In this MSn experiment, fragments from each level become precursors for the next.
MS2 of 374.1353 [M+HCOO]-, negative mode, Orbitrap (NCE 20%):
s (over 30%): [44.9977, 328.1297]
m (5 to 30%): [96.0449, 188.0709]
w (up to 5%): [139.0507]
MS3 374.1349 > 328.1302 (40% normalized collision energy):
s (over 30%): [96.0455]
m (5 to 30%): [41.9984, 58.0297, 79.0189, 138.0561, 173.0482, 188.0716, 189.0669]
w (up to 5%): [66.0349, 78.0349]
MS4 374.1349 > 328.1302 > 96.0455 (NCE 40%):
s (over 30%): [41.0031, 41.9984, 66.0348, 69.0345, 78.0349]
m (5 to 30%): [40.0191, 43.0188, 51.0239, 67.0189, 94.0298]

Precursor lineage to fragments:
C18H20N3O6- -(CH2O2)-> C17H18N3O4- -(C12H12N2O3)-> C5H6NO-
Which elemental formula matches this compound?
C17H19N3O4
Any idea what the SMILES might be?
COc1cccc(N2CC(NC(=O)NCc3ccco3)CC2=O)c1
